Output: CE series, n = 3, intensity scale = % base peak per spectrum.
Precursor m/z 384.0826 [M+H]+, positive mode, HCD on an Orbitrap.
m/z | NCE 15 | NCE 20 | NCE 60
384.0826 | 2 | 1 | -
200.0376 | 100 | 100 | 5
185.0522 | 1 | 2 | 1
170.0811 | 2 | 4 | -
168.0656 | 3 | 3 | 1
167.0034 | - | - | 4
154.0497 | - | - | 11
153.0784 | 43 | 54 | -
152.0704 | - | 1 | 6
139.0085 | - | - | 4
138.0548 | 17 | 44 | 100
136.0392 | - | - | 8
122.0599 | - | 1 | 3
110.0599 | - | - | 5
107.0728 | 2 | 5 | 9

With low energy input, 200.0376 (C8H10NO3S+) is the prominent product ion; with high energy input, 138.0548 (C7H8NO2+) is.
Question: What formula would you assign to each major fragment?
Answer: 200.0376 C8H10NO3S+; 153.0784 C8H11NO2+; 138.0548 C7H8NO2+
Question: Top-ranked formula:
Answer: C16H15F2N3O4S
Question: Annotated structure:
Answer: COc1ccnc(C[S+]([O-])c2nc3ccc(OC(F)F)cc3[nH]2)c1OC
Question: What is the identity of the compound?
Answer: pantoprazole
